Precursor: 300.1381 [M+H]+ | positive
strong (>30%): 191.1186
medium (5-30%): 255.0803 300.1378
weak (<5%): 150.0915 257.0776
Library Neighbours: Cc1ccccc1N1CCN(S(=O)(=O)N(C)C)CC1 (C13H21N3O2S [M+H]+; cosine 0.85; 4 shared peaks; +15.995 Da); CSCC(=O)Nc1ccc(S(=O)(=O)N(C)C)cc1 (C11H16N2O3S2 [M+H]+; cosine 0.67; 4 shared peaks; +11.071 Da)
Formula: C13H21N3O3S
Rdbe: 5
Smiles: COc1cccc(N2CCN(S(=O)(=O)N(C)C)CC2)c1
Name: 4-(3-methoxyphenyl)-N,N-dimethylpiperazine-1-sulfonamide
Instrument: Bruker timsTOF Pro 2
Collision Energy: 20 eV
Ccs: 164.9
